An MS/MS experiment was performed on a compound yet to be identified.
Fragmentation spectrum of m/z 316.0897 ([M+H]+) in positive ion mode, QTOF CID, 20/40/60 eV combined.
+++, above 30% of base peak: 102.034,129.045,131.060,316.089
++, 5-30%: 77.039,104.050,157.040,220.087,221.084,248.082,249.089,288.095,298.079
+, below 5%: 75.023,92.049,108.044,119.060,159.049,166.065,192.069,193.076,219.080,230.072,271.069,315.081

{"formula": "C16H11F2N3O2", "smiles": "O=C(Nc1ccc(OC(F)F)cc1)c1cnc2ccccc2n1"}
